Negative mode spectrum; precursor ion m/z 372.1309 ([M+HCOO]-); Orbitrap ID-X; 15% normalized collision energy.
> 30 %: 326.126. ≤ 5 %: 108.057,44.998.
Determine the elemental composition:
C16H17N5O3
Which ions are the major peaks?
326.126 C16H16N5O3-
So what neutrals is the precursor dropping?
CH2O2 (formic acid from the adduct) to 326.126
Elucidated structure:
O=C(Nc1ccc2c(c1)OCO2)N1CC(n2cc(C3CC3)nn2)C1
